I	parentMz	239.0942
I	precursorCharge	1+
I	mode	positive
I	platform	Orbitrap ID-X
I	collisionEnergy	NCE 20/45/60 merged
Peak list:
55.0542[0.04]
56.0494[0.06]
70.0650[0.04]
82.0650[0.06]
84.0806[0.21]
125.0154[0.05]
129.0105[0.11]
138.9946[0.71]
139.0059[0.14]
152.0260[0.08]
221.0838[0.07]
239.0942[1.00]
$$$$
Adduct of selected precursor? [M+H]+. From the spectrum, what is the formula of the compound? C12H15ClN2O. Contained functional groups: amide, secondary amine, benzene ring, pyrrolidine, aryl chloride. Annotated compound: 3-Chloro-N-(pyrrolidin-3-ylmethyl)benzamide. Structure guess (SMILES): O=C(NCC1CCNC1)c1cccc(Cl)c1.
